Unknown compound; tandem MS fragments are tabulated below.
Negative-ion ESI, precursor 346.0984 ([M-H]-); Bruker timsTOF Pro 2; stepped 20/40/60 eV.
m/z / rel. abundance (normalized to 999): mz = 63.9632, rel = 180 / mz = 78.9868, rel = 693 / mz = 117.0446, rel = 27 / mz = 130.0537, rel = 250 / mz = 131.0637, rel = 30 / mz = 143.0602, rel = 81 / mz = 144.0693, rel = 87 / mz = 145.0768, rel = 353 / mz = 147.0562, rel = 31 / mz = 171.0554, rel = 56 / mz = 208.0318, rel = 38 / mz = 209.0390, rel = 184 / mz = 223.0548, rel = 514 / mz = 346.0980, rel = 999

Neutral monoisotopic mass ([M-H]-): 346.0984 + 1.0073 = 347.1057 Da
Formula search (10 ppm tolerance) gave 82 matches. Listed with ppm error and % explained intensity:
C8H23ClN7O2PS -1.0 ppm, 98%
C15H17N5O3S +1.3 ppm, 100%
C12H18FN5O4S -1.9 ppm, 98%
C13H22N3O4PS -3.4 ppm, 100%
C14H22ClN3O3S -3.9 ppm, 98%
Rather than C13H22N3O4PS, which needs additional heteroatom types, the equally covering C15H17N5O3S is selected (+1.3 ppm, RDBE 10).
Main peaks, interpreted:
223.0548 C10H11N2O2S-, loss of C5H5N3O
209.0390 C9H9N2O2S-, loss of C6H7N3O
145.0768 C9H9N2-, loss of C6H7N3O3S
144.0693 C9H8N2-, loss of C6H8N3O3S
130.0537 C8H6N2-, loss of C7H10N3O3S
78.9868 CH3O2S-, loss of C14H13N5O
63.9632 O2S-, loss of C15H16N5O
The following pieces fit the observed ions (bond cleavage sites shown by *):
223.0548 *Cn1c(CS(C)(=O)=O)nc2ccccc21
209.0390 *n1c(CS(C)(=O)=O)nc2ccccc21
145.0768 *Cc1nc2ccccc2n1C*
144.0693 *Cc1nc2ccccc2n1C*
Result: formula C15H17N5O3S, SMILES Cn1cc(NC(=O)Cn2c(CS(C)(=O)=O)nc3ccccc32)cn1
